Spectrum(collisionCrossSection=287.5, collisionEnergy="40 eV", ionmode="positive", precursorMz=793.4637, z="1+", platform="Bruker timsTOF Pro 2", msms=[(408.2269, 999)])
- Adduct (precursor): [2M+Na]+
- Suggest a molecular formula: C22H31N3O3
- Assign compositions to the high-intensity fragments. 408.2269 C22H31N3NaO3+
